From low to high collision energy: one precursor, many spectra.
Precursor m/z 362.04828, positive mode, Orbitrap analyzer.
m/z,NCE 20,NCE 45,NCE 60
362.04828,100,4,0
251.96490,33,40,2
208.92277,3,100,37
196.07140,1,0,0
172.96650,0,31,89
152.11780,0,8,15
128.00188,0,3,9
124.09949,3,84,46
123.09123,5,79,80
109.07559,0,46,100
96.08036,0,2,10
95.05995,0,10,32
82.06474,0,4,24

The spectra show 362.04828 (C14H18Cl2N3O2S+) as the strongest signal at low energy, with 109.07559 (C6H9N2+) taking its place at high energy.
Question: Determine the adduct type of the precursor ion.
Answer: [M+H]+
Question: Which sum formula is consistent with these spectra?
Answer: C14H17Cl2N3O2S
Question: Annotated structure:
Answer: CCn1ncc(CN(C)S(=O)(=O)c2cc(Cl)ccc2Cl)c1C
